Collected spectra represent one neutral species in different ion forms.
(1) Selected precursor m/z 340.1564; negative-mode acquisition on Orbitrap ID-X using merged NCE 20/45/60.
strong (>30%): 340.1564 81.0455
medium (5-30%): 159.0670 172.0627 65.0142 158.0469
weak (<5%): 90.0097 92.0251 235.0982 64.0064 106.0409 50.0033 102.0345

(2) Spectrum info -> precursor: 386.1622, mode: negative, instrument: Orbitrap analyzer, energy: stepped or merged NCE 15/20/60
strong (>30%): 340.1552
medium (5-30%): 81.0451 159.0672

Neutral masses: 341.1637 from 340.1564 as [M-H]-; 341.1640 from 386.1622 as [M+HCOO]-.
1. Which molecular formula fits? C21H19N5
2. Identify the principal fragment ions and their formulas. from the [M+HCOO]- precursor, 340.1552 C21H18N5-; 159.0672 C8H7N4-; 81.0451 C4H5N2-
3. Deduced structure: Cc1nccn1-c1cc(NC(c2ccccc2)c2ccccc2)ncn1
